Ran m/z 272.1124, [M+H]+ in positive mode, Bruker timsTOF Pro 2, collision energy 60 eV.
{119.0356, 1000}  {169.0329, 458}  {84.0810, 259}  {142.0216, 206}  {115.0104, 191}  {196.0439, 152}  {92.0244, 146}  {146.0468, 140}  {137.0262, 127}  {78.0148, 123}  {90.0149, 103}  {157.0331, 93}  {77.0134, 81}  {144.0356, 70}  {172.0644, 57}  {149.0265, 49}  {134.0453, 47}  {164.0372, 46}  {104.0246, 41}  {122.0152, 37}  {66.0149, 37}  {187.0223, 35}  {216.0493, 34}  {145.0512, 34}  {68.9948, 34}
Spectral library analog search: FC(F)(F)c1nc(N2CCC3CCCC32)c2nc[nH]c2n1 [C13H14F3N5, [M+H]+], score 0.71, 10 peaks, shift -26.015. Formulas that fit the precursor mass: C11H12F3N5 (+2.4 ppm), C8H19ClFN5S (+6.5 ppm), C10H22FNO2S2 (-9.1 ppm); 19 CHNOPSFCl formulas within 10 ppm. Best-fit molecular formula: C11H12F3N5. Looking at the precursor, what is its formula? C11H13F3N5+. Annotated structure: FC(F)(F)c1nc(N2CCCCC2)c2[nH]cnc2n1.
